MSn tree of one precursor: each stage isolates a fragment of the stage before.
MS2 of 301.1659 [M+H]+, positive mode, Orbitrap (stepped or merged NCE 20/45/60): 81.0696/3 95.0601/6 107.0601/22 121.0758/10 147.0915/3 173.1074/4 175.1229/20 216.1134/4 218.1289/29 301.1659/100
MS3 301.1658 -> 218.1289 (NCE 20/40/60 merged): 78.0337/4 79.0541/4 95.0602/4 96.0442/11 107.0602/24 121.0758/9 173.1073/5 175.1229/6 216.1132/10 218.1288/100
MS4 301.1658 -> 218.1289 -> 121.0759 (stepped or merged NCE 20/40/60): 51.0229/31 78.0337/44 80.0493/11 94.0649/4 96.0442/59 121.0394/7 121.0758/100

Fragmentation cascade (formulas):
C16H21N4O2+ -(C4H5NO)-> C12H16N3O+ -(C5H7NO)-> C7H9N2+
Formula: C16H20N4O2
Smiles: Cc1cc(C(=O)NCC2CCN(c3ccccn3)CC2)no1
